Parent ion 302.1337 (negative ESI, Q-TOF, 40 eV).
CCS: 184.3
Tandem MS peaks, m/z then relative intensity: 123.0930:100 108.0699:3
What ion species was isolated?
[M-H]-
Proposed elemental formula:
C16H21N3OS
Interpreted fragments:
123.0930 C7H11N2-; 108.0699 C6H8N2-
Equivalents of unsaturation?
8
Deduced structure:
CSc1ccc(CNC(=O)c2c(C)n[nH]c2C(C)C)cc1
